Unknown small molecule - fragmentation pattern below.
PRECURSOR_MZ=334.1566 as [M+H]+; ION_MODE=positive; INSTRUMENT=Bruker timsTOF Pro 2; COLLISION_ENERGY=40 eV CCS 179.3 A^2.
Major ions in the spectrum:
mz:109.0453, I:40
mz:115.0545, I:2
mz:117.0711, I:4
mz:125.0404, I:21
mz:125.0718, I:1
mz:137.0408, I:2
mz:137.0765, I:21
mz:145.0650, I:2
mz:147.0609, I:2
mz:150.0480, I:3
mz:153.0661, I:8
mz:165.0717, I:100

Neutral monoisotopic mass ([M+H]+): 334.1566 - 1.0073 = 333.1493 Da
Candidates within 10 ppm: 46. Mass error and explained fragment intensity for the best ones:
C10H20FN9OS -0.7 ppm, 100%
C17H20FN3O3 +1.4 ppm, 100%
C11H21FN7O2P +4.5 ppm, 100%
C10H17F2N9O2 +6.0 ppm, 100%
Tie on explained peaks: C17H20FN3O3 vs C10H17F2N9O2. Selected C17H20FN3O3 at +1.4 ppm, RDBE 9.
Diagnostic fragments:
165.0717 C10H10FO+, loss of C7H11N3O2
153.0661 C7H9N2O2+, loss of C10H12FNO
137.0765 C9H10F+, loss of C8H11N3O3
125.0404 C7H6FO+, loss of C10H15N3O2
109.0453 C7H6F+, loss of C10H15N3O3; fluorobenzyl
Likely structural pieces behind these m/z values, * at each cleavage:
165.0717 *C1CCCOc2cc(F)ccc21
153.0661 *C(=O)CCCc1nc(C)no1
125.0404 *COc1cc(F)ccc1*
Our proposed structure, Fc1ccc2c(c1)OCCCC2NC(=O)CCCc1nc(C)no1, matches the formula C17H20FN3O3.
